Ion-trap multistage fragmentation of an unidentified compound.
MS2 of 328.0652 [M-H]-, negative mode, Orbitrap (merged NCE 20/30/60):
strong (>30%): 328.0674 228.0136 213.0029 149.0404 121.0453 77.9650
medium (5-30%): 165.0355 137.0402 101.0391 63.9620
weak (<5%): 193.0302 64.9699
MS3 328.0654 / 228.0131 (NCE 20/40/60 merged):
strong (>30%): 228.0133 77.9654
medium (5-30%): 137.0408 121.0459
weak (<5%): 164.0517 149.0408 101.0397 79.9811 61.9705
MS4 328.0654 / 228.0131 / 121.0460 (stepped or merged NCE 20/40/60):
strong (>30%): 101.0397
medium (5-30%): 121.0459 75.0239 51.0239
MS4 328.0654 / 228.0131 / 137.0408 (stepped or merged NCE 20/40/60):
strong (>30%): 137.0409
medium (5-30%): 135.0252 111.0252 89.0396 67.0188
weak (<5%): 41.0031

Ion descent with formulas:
C14H15FNO5S-, minus C5H8O2 gives C9H7FNO3S-, minus CHNO3S gives C8H6F-
C14H15FNO5S-, minus C5H8O2 gives C9H7FNO3S-, minus CHNO2S gives C8H6FO-
{"formula": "C14H16FNO5S", "smiles": "c1cc(F)cc2c(C)c(S(=O)(=O)NC(C(=O)O)C(C)C)oc12", "name": "(2R)-2-(5-fluoro-3-methyl-1-benzofuran-2-sulfonamido)-3-methylbutanoic acid"}
